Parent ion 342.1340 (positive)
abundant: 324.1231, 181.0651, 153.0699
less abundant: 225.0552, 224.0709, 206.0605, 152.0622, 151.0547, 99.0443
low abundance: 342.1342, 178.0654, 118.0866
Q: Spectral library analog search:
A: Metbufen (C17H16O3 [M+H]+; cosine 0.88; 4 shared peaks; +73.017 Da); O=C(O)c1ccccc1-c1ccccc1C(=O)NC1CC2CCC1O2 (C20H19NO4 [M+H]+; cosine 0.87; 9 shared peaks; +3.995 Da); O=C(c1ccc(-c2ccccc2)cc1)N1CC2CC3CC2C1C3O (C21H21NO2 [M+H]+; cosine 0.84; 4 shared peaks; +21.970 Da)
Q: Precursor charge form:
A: [M+H]+
Q: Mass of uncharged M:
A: 341.1263
Q: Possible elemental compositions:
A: C19H19NO5 (+1.2 ppm), C17H18F3NO3 (+8.3 ppm), C13H17F2N7S (+9.7 ppm); 61 CHNOPSFCl formulas within 10 ppm
Q: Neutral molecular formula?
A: C19H19NO5
Q: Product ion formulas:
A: 324.1231 C19H18NO4+; 225.0552 C14H9O3+; 224.0709 C14H10NO2+; 206.0605 C14H8NO+; 181.0651 C13H9O+; 153.0699 C12H9+; 152.0622 C12H8+; 99.0443 C5H7O2+
Q: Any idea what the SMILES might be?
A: O=C(O)c1ccccc1-c1ccccc1C(=O)NCC1COCCO1
Q: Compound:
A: 2'-{[(1,4-dioxan-2-yl)methyl]carbamoyl}-[1,1'-biphenyl]-2-carboxylic acid
Q: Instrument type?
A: Bruker timsTOF Pro 2
Q: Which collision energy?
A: 20/40/60 eV combined
Q: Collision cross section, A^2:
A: 178.3
